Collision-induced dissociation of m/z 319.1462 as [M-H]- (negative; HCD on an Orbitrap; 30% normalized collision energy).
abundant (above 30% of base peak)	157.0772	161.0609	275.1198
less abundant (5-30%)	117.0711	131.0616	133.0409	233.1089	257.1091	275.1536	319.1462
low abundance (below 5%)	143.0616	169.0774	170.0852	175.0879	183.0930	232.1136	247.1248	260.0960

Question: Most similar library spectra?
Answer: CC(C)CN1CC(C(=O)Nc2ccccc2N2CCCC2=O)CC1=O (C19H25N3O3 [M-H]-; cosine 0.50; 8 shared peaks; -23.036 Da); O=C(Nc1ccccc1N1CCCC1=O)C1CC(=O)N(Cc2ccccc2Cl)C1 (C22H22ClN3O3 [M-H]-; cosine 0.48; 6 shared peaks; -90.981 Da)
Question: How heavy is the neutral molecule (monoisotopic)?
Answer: 320.1525
Question: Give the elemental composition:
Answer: C20H20N2O2
Question: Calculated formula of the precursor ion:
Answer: C20H19N2O2-
Question: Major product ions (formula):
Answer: 275.1198 C18H15N2O-; 260.0960 C17H12N2O-; 257.1091 C18H13N2-; 233.1089 C16H13N2-; 170.0852 C11H10N2-; 157.0772 C10H9N2-; 133.0409 C7H5N2O-; 131.0616 C8H7N2-
Question: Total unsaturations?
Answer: 12
Question: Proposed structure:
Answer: Cc1ccc(C2Nc3ccccc3NC3=C2C(=O)OC(C)C3)cc1
